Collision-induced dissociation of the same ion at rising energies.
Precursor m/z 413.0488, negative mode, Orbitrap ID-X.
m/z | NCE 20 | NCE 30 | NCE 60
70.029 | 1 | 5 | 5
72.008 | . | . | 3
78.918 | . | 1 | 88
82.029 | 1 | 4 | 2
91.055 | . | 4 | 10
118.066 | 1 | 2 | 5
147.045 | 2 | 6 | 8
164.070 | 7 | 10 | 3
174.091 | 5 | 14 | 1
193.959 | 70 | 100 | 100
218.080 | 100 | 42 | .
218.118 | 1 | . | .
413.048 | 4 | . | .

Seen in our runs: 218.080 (C12H12NO3-) tops the low-energy scan, 193.959 (C8H5BrN-) tops the high-energy scan.
{"adduct": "[M-H]-", "fragments": "218.080 C12H12NO3-, 193.959 C8H5BrN-, 174.091 C11H12NO-, 164.070 C9H10NO2-, 91.055 C7H7-, 78.918 Br-", "formula": "C20H19BrN2O3", "smiles": "O=C(CCn1ccc2cc(Br)ccc21)NC(Cc1ccccc1)C(=O)O"}
